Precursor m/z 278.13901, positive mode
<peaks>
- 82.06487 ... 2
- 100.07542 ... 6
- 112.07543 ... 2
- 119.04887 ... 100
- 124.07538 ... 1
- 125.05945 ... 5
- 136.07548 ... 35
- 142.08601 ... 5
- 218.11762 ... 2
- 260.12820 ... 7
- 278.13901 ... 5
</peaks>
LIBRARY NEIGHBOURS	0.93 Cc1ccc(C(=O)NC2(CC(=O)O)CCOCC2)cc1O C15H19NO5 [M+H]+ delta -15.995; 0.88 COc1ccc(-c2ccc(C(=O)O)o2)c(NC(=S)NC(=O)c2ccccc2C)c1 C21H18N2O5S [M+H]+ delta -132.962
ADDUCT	[M+H]+
FORMULA	C15H19NO4
FRAGMENTS	260.12820 C15H18NO3+, 136.07548 C8H10NO+, 125.05945 C7H9O2+, 119.04887 C8H7O+, 100.07542 C5H10NO+
GROUPS	carboxylic acid; amide; benzene ring
SMILES	Cc1ccc(C(=O)NC2(CC(=O)O)CCOCC2)cc1
INSTRUMENT	Orbitrap ID-X
COLLISION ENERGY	NCE 20%
